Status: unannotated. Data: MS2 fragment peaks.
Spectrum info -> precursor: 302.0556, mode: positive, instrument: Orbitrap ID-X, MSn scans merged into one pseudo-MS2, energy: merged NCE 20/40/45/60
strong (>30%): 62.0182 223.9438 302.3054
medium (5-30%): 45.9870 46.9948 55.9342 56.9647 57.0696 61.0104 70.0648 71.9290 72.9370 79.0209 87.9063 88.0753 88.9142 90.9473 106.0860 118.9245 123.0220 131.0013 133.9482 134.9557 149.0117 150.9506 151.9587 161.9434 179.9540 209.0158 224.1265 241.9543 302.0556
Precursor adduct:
[M+Na]+
Q: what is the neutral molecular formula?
C14H14ClNO3
Groups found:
carboxylic acid, amide, benzene ring, aryl chloride
Translate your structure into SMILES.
O=C(O)C1CC1C(=O)NC1CCc2c(Cl)cccc21
